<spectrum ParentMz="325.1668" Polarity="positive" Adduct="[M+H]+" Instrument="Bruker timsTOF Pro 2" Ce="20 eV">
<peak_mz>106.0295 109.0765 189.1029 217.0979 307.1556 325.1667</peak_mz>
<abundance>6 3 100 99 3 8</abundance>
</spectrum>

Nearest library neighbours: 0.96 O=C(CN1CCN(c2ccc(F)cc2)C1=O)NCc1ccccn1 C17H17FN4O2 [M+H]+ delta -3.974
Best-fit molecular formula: C18H20N4O2
Which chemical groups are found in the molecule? amide; pyridine; piperidine
Inferred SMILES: Cc1cccnc1NC(=O)C1CCCCN1C(=O)c1cccnc1
